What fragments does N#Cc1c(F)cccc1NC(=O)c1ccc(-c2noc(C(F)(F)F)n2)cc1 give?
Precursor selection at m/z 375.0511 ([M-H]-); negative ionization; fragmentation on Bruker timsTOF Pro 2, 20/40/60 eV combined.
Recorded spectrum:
strong (>30%): 136.997 [C3F3N2O-] 375.052 [C17H7F4N4O2-]
medium (5-30%): 116.039 [C7H4N2-] 161.016 [C8H2FN2O-] 277.054
weak (<5%): 141.010 [C8HN2O-] 234.047 [C14H5FN3-]
CCS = 181.8
